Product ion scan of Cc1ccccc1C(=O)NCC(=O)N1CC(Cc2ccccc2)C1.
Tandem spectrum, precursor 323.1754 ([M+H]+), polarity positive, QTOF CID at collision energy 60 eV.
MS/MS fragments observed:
(131.0860,6) (C10H11+) / (129.0704,3) (C10H9+) / (119.0496,21) (C8H7O+) / (116.0627,4) (C9H8+) / (115.0548,2) (C9H7+) / (91.0549,100) (C7H7+) / (65.0394,2)
CCS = 178.5
